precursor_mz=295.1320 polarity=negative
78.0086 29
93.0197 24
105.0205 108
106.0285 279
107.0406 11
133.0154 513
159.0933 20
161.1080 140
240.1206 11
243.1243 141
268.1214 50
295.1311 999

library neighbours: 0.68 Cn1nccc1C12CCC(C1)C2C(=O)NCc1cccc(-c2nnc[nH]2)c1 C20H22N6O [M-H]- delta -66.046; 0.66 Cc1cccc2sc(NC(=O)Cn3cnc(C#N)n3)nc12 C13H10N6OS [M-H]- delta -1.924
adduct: [M-H]-
formula: C15H16N6O
smiles: N#Cc1ncn(CC(=O)N2CCC(c3ccncc3)CC2)n1
instrument: Bruker timsTOF Pro 2
collision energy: 20 eV
ccs: 174.4
